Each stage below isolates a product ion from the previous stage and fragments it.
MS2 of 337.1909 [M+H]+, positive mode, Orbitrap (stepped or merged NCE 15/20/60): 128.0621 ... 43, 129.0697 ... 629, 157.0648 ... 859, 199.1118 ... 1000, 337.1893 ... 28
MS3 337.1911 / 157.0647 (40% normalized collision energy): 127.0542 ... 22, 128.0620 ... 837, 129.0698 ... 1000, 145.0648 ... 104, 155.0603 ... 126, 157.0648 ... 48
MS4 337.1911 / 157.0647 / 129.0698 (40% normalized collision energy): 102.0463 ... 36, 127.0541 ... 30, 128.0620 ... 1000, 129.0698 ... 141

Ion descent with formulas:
C21H25N2O2+, minus C10H16N2O gives C11H9O+, minus CO gives C10H9+
formula: C21H24N2O2
smiles: CC(C)Oc1ccc2ccccc2c1CNCCOc1ccccn1
